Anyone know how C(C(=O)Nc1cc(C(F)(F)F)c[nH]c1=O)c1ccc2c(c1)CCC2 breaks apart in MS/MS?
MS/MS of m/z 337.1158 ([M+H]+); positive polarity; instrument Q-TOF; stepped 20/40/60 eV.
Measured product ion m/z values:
91.054 <12> C7H7+
115.055 <3> C9H7+
116.062 <7> C9H8+
129.070 <4> C10H9+
131.086 <66> C10H11+
141.026 <23> C6H3F2N2+
161.032 <6> C6H4F3N2+
179.043 <100> C6H6F3N2O+
